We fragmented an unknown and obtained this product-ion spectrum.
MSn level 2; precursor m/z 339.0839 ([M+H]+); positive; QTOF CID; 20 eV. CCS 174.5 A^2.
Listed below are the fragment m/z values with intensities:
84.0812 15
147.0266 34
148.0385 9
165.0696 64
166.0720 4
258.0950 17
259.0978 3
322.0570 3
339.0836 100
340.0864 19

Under [M+H]+, neutral M equals 339.0839 - 1.0073 = 338.0766 Da.
Mass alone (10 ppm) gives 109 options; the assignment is C15H18N2O3S2, error +2.2 ppm, RDBE 8.
The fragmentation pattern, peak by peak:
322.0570 C15H16NO3S2+, loss of ammonia (H3N)
258.0950 C15H16NOS+, loss of H3NO2S
147.0266 C9H7S+, loss of C6H12N2O3S
84.0812 C5H10N+, loss of C10H9NO3S2; tetrahydropyridinium (piperidine type)
Top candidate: 1-[2-(1-benzothiophen-3-yl)acetyl]piperidine-3-sulfonamide, C15H18N2O3S2, SMILES NS(=O)(=O)C1CCCN(C(=O)Cc2csc3ccccc23)C1
